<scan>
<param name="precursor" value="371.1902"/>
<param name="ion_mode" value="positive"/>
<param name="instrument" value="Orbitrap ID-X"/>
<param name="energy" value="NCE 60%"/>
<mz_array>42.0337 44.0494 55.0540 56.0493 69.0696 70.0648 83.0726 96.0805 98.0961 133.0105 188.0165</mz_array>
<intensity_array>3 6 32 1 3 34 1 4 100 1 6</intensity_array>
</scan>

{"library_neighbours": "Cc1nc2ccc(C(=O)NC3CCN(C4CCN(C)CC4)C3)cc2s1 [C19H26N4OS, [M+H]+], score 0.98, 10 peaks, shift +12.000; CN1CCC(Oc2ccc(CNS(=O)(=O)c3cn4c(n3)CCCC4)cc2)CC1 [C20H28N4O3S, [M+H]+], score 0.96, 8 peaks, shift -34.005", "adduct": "[M+H]+", "candidate_formulas": "C20H26N4OS (+0.5 ppm), C18H31N2O2PS (-4.0 ppm), C25H23FN2 (-4.3 ppm); 34 CHNOPSFCl formulas within 5 ppm", "formula": "C20H26N4OS", "fragments": "98.0961 C6H12N+, 70.0648 C4H8N+, 55.0540 C4H7+", "smiles": "n1cc(C(=O)N2CCN(C3CCN(C)CC3)CC2)ccc1-c1cccs1", "name": "1-(1-METHYLPIPERIDIN-4-YL)-4-[6-(THIOPHEN-2-YL)PYRIDINE-3-CARBONYL]PIPERAZINE"}
